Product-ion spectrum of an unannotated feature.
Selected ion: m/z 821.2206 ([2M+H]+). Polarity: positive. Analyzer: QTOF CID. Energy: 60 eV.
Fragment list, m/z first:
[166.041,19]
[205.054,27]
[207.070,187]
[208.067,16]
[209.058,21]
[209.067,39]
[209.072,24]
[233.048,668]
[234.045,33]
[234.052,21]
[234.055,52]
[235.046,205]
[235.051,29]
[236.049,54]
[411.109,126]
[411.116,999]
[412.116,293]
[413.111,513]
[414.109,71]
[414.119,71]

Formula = C20H16ClFN6O
Name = 1-(3-chlorophenyl)-5-ethyl-N-[2-fluoro-5-(1H-1,2,4-triazol-3-yl)phenyl]-1H-pyrazole-4-carboxamide
Smiles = CCc1c(C(=O)Nc2cc(-c3nc[nH]n3)ccc2F)cnn1-c1cccc(Cl)c1
